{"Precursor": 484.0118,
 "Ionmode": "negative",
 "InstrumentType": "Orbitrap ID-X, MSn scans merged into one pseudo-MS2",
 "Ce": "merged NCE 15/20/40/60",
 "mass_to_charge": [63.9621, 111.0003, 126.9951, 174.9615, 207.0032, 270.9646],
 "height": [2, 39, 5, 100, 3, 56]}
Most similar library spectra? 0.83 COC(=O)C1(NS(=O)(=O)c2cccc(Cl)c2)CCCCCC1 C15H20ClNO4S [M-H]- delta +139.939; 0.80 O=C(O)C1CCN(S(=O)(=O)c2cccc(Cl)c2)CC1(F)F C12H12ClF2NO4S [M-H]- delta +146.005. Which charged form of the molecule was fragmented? [M-H]-. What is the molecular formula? C20H20ClNO5S3. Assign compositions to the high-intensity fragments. 270.9646 C11H8ClO2S2-, 111.0003 C6H4Cl-. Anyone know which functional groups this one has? sulfone, sulfonamide, benzene ring, thiophene, aryl chloride. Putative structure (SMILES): C(C)Oc1ccc(S(=O)(=O)NCC(c2cccs2)S(=O)(=O)c2ccc(Cl)cc2)cc1.
